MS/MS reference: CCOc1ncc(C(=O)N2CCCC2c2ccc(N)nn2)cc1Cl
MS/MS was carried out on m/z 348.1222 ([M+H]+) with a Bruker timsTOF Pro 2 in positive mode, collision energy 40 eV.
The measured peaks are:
- High, >30%: 133.064 148.088 155.985
- Mid, 5-30%: 127.990 131.061 146.072 184.017
- Low, <5%: 72.985 121.077
